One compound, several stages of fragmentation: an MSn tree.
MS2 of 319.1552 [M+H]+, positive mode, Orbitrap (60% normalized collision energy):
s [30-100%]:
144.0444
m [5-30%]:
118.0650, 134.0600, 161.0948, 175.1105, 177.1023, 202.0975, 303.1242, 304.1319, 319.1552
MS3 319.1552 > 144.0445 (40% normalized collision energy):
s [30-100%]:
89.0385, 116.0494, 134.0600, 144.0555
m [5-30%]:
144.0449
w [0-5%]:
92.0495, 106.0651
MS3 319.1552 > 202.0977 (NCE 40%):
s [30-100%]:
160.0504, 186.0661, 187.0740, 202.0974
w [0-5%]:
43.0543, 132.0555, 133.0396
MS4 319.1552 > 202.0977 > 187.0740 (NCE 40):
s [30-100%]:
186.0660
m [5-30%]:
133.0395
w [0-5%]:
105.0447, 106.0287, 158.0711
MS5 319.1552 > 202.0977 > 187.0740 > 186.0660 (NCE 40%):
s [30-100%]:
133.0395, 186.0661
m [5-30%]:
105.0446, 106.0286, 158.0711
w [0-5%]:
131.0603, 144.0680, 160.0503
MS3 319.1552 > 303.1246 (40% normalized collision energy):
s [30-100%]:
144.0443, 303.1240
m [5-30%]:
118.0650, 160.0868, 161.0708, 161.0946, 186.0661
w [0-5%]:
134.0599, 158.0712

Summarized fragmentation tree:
C19H19N4O+ -(C10H13N3)-> C9H6NO+
C19H19N4O+ -(C8H7N)-> C11H12N3O+ -(CH3)-> C10H9N3O+ -(H)-> C10H8N3O+
C19H19N4O+ -(CH4)-> C18H15N4O+
- What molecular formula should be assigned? C19H18N4O
- Known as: EiM08-38465
- SMILES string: CC(C)c1nc2ccc(NC(=O)c3cccc4[nH]ccc34)cc2[nH]1
